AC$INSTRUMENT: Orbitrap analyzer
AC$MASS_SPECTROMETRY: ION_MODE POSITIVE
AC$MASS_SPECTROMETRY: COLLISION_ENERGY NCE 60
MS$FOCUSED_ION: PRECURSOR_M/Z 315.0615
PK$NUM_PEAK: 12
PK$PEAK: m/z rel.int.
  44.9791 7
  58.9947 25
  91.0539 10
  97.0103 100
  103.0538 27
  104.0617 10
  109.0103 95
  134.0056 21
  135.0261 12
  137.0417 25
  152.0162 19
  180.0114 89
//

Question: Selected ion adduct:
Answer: [M+H]+
Question: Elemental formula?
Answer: C16H14N2OS2
Question: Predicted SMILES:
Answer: O=C(NCC1(c2ccsc2)CC1)c1nc2ccccc2s1
